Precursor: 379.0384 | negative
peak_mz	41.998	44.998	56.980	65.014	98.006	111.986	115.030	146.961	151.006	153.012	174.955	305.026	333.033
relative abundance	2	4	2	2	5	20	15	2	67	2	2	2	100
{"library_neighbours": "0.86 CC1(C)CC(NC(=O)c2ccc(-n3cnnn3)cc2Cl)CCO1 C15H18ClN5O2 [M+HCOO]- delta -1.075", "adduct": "[M+HCOO]-", "neutral_mass": "334.0404", "formula": "C13H11ClN6OS", "fragments": "333.033 C13H10ClN6OS-, 98.006 C4H4NS-", "smiles": "Cc1ncc(CNC(=O)c2ccc(-n3cnnn3)cc2Cl)s1", "instrument": "Orbitrap ID-X", "collision_energy": "merged NCE 15/20/60"}
